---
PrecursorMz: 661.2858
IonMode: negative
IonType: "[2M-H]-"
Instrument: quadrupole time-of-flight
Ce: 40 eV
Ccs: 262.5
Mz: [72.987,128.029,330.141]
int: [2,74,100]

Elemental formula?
C16H21N5OS
Functional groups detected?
tertiary amine; urea; benzene ring; pyrrolidine
Molecular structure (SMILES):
CCc1nnc(NC(=O)NC2CCN(C)C2c2ccccc2)s1
